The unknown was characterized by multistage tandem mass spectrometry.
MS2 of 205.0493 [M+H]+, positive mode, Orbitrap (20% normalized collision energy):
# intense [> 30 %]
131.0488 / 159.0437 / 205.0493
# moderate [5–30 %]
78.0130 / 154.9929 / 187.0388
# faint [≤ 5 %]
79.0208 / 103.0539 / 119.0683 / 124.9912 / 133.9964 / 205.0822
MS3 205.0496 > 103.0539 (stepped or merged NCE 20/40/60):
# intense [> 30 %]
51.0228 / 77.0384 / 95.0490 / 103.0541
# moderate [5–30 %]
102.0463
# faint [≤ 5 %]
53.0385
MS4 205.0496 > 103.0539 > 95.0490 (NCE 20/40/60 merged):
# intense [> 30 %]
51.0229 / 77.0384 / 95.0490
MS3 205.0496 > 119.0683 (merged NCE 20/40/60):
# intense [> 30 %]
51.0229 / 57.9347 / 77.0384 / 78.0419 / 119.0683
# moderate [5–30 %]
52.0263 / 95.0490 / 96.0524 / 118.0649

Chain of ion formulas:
C11H9O4+ -(C3H2O4)-> C8H7+
{"formula": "C11H8O4", "smiles": "Cc1c(C(=O)O)oc(=O)c2ccccc12"}
